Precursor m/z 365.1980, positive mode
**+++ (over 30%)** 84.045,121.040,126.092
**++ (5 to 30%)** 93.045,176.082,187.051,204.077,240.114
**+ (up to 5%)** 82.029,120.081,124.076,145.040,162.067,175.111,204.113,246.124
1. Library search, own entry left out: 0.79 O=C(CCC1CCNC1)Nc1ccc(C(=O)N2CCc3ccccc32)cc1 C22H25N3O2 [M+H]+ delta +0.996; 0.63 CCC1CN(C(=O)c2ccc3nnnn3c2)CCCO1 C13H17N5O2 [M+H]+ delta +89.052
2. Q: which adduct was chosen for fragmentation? [M+H]+
3. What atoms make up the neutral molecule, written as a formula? C21H24N4O2
4. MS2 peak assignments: 240.114 C14H14N3O+, 204.077 C10H10N3O2+, 187.051 C10H7N2O2+, 176.082 C9H10N3O+, 126.092 C7H12NO+, 121.040 C6H5N2O+, 93.045 C5H5N2+, 84.045 C4H6NO+
5. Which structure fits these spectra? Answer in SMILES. c1cnc(NC2CC(=O)N(C(C)C)C2)c(C(=O)N2CCc3ccccc32)c1
6. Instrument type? Bruker timsTOF Pro 2
7. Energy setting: 40 eV
8. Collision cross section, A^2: 192.0
